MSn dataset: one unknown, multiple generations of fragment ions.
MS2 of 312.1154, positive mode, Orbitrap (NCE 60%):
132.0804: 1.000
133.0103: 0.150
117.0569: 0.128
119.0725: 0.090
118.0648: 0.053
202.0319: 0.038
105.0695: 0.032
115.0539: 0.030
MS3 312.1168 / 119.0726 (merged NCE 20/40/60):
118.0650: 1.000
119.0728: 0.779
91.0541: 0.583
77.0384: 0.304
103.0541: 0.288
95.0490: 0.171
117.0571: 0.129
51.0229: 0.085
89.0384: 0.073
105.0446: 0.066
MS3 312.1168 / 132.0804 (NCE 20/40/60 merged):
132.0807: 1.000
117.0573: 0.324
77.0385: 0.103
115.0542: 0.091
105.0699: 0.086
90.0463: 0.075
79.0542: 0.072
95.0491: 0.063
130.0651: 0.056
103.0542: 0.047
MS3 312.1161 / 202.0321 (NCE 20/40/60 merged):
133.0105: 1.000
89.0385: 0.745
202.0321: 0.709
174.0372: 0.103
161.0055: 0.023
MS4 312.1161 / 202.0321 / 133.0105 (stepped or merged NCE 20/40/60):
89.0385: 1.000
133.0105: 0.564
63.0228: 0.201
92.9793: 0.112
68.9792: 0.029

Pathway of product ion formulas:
C17H18N3OS+, minus C9H9N2OS gives C8H9N+
C17H18N3OS+, minus C8H8N2OS gives C9H10N+
- Ionization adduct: [M+H]+
- Formula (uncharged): C17H17N3OS
- Give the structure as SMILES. Cc1sc(NC(=O)CN2CCc3ccccc32)c(C#N)c1C
